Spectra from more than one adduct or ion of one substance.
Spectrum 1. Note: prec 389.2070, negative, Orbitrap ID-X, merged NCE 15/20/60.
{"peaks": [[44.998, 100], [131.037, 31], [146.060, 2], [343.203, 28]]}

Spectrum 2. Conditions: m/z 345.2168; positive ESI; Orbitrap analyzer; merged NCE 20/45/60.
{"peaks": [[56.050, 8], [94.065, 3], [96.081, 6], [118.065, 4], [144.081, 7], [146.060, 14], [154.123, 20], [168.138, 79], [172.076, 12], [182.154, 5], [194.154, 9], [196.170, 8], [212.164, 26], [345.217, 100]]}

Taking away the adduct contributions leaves 344.2088 from 389.2070 as [M+HCOO]-; 344.2095 from 345.2168 as [M+H]+.
1. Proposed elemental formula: C20H28N2O3
2. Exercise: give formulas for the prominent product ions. from the [M+HCOO]- precursor, 343.203 C20H27N2O3-; 131.037 C8H5NO-
3. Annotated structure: OC(COc1ccc2cc[nH]c2c1)CN1CCC2(CCOCC2)CC1
